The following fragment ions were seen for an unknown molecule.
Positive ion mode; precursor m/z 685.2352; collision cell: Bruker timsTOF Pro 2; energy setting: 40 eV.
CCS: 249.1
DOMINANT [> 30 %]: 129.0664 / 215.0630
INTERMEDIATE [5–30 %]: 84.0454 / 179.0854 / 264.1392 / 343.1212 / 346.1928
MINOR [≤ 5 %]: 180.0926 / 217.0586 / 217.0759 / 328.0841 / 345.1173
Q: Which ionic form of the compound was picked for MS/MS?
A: [2M+H]+
Q: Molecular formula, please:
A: C19H19ClN2O2
Q: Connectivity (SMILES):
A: O=C1CCC(C(=O)NC(Cc2ccc(Cl)cc2)c2ccccc2)N1
